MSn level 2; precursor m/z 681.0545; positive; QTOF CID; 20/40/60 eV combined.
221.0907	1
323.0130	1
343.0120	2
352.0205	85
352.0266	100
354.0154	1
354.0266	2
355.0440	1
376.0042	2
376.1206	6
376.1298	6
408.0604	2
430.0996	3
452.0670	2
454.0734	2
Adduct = [2M+Na]+
Formula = C14H10F3NO3S
Precursor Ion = C28H20F6N2NaO6S2+
